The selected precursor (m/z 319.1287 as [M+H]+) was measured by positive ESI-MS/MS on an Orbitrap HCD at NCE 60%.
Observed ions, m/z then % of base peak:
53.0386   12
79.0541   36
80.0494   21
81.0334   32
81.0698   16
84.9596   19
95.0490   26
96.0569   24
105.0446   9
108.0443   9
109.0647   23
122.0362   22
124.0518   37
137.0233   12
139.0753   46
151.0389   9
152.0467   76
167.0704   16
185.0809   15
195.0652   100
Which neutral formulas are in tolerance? C16H18N2O5 (-0.5 ppm), C12H14F4N6 (-0.6 ppm), C12H22F3O4P (+2.0 ppm), C17H22N2S2 (-3.2 ppm), C11H18F4N2O4 (+3.6 ppm); 26 CHNOPSFCl formulas within 5 ppm
Molecular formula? C16H18N2O5
Structure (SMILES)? O=C(Nc1onc2c1CCC2)c1cc(OC)c(OC)c(OC)c1
